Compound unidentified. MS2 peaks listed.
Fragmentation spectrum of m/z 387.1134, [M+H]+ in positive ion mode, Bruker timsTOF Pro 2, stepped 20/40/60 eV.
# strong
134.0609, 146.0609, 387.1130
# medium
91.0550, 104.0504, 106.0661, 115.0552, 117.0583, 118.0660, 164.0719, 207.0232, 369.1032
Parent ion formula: C18H19N4O4S+. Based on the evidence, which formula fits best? C18H18N4O4S. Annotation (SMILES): O=C(O)C(CNS(=O)(=O)c1cnn(-c2ccccc2)c1)Cc1ccccn1.
